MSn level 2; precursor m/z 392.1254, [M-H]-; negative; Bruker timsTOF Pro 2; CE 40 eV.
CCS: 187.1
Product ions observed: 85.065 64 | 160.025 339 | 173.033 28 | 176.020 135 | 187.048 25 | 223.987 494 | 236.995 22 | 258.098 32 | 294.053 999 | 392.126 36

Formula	C16H22F3N3O3S
Smiles	C(F)(F)(F)c1cc(S(=O)(=O)N2CCCC2)cnc1NCCC1(O)CCC1
Name	1-(2-{[5-(pyrrolidine-1-sulfonyl)-3-(trifluoromethyl)pyridin-2-yl]amino}ethyl)cyclobutan-1-ol
